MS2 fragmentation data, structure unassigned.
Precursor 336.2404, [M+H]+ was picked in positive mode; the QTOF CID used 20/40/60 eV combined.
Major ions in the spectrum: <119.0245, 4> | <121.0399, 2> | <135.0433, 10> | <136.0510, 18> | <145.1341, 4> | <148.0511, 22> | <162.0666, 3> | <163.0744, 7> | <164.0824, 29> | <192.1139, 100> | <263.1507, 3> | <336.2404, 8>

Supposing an [M+H]+ ion, M works out to 336.2404 - 1.0073 = 335.2331 Da.
Formula: C17H29N5O2, +3.0 ppm, RDBE 6 (one of 10 candidates at 10 ppm).
Taking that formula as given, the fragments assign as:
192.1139 C10H14N3O+, loss of C7H16N2O
164.0824 C8H10N3O+, loss of C9H20N2O
162.0666 C8H8N3O+, loss of C9H22N2O
145.1341 C7H17N2O+, loss of C10H13N3O
136.0510 C6H6N3O+, loss of C11H24N2O
119.0245 C6H3N2O+, loss of C11H27N3O
Structure: CCC(C)NC(=O)C(C)NC(=O)Nc1ccc(N(CC)CC)nc1 (C17H29N5O2).
